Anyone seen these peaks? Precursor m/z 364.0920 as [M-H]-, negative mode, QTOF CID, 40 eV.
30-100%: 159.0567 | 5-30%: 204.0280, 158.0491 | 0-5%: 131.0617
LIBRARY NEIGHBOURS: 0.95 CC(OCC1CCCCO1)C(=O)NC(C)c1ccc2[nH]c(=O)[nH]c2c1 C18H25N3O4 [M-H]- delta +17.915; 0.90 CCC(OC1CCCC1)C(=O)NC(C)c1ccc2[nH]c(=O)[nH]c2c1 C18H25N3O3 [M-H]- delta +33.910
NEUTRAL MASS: 365.0987
FORMULA: C17H14F3N3O3
FRAGMENTS: 204.0280 C8H5F3NO2-; 159.0567 C9H7N2O-
RDBE: 11
SMILES: CC(NC(=O)c1ccc(OC(F)(F)F)cc1)c1ccc2[nH]c(=O)[nH]c2c1
